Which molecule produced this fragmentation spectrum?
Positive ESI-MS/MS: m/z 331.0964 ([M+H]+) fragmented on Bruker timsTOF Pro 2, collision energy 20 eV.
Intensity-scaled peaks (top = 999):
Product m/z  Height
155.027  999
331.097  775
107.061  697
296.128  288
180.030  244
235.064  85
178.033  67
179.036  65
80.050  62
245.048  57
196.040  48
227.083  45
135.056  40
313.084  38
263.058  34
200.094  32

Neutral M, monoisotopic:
330.0884
Formula, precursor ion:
C16H16ClN4O2+
Formula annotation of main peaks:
313.084 C16H14ClN4O+; 296.128 C16H16N4O2+; 263.058 C13H12ClN2O2+; 245.048 C13H10ClN2O+; 235.064 C12H12ClN2O+; 155.027 C8H8ClO+
Which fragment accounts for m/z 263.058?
C13H12ClN2O2+
Which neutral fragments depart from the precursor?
H2O (water) to 313.084, Cl (a chlorine radical) to 296.128
Anyone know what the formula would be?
C16H15ClN4O2
RDBE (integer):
11
Annotated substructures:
methoxy; benzene ring; pyrazole; aryl chloride
Assigned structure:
COc1cccc(Cc2noc(C3(n4cccn4)CC3)n2)c1Cl
Name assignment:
3-[(2-chloro-3-methoxyphenyl)methyl]-5-[1-(1H-pyrazol-1-yl)cyclopropyl]-1,2,4-oxadiazole
